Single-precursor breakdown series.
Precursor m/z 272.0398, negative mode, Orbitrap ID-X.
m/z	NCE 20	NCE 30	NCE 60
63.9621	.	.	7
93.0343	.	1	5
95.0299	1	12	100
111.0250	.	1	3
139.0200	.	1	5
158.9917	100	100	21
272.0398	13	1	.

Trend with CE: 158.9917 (C6H4FO2S-) dominant early, 95.0299 (C6H4F-) dominant late.
So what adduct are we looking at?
[M-H]-
What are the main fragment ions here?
158.9917 C6H4FO2S-; 95.0299 C6H4F-
Elemental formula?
C11H12FNO4S
Report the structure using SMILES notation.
O=C(O)C1CCCN1S(=O)(=O)c1ccc(F)cc1
